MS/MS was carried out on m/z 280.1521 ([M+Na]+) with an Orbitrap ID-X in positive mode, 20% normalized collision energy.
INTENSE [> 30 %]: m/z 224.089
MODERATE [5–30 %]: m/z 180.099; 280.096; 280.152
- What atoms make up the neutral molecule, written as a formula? C13H23NO4
- Suggested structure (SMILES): COC(=O)CC1CCCN(C(=O)OC(C)(C)C)C1
